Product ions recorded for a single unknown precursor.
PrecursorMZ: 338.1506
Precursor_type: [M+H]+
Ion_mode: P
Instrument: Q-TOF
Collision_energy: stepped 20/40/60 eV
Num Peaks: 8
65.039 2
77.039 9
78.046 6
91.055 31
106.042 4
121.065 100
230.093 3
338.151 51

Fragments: 121.065 C8H9O+, 106.042 C5H4N3+, 91.055 C7H7+, 78.046 C6H6+, 77.039 C6H5+
Formula: C19H19N3O3
Rdbe: 12
Smiles: COc1ccc(-n2ccnc(NCc3cccc(OC)c3)c2=O)cc1
